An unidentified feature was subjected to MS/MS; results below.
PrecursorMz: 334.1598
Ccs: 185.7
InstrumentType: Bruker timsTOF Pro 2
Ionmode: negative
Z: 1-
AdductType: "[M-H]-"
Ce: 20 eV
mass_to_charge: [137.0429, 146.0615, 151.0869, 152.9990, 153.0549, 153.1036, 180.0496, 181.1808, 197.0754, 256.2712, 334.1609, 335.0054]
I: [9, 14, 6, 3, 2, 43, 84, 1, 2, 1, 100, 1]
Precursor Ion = C17H24N3O2S-
Fragments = 180.0496 C9H10NOS-, 153.1036 C8H13N2O-, 151.0869 C8H11N2O-, 137.0429 C8H9S-
Formula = C17H25N3O2S
Rdbe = 7
Smiles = CCC(NC(=O)N1CCCC2C(=O)N(C)CC21)c1csc(C)c1
